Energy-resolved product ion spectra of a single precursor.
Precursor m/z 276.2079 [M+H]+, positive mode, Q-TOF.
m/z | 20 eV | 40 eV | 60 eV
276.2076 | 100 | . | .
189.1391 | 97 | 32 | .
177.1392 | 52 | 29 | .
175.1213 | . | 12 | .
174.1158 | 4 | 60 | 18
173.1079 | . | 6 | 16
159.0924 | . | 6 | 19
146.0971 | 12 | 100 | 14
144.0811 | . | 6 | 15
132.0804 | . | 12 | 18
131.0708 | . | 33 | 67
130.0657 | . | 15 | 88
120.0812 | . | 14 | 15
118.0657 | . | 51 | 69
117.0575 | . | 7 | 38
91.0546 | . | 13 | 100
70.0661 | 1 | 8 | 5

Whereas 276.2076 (C16H26N3O+) is the most intense fragment under gentle conditions, 91.0546 (C7H7+) prevails under harsh ones.
Question: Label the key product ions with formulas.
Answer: 189.1391 C12H17N2+, 177.1392 C11H17N2+, 174.1158 C11H14N2+, 173.1079 C11H13N2+, 159.0924 C10H11N2+, 146.0971 C10H12N+, 144.0811 C10H10N+, 132.0804 C9H10N+
Question: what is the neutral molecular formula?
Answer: C16H25N3O
Question: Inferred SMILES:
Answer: CCCC(=O)NCc1ccccc1N1CCN(C)CC1
